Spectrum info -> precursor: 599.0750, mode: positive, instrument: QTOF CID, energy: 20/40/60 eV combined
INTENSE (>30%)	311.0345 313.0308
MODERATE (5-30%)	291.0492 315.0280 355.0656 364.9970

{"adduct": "[2M+Na]+", "formula": "C12H14Cl2N2O2"}
